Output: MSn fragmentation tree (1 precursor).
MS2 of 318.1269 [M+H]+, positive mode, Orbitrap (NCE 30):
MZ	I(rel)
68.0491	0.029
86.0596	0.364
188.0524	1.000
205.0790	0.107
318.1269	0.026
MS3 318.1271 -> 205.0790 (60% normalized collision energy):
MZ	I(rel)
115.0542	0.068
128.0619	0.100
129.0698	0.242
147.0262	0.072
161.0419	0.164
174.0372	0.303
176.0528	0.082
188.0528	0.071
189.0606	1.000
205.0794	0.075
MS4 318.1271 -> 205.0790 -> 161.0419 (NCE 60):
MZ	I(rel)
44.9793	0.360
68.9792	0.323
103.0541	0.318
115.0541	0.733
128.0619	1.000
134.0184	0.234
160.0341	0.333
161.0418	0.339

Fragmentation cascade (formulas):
C16H20N3O2S+ -(C5H7NO2)-> C11H13N2S+ -(CH4N2)-> C10H9S+
What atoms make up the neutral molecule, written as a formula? C16H19N3O2S. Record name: (2S,4R)-4-hydroxy-N-(4-(4-methylthiazol-5-yl)benzyl)pyrrolidine-2-carboxamide. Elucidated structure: N(Cc1ccc(-c2scnc2C)cc1)C(=O)C1CC(O)CN1.
